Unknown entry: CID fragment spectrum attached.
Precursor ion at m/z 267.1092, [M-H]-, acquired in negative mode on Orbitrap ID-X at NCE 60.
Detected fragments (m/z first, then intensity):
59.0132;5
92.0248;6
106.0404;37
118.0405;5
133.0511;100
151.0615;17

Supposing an [M-H]- ion, M works out to 267.1092 + 1.0073 = 268.1165 Da.
Candidate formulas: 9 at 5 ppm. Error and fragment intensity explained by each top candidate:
C11H24O3S2 -0.8 ppm, 13%
C10H20O8 +2.5 ppm, 3%
C11H16N4O4 -2.5 ppm, 100%
C12H17FN4S +2.5 ppm, 87%
Alternative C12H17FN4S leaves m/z 151.0615 unexplained; C11H16N4O4 annotates it as C6H7N4O-.
The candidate C11H16N4O4 wins on explained fragment intensity; error -2.5 ppm, RDBE 6.
Diagnostic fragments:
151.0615 C6H7N4O-, loss of C5H8O3
118.0405 C6H4N3-, loss of C5H11NO4
106.0404 C5H4N3-, loss of C6H11NO4
92.0248 C4H2N3-, loss of C7H13NO4
59.0132 C2H3O2-, loss of C9H12N4O2
Observed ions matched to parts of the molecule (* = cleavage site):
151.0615 *n1cnc2c1NC=NCC2O
59.0132 *OC(*)CO
Assigned: pentostatin / C11H16N4O4 / OCC1OC(n2cnc3c2NC=NCC3O)CC1O
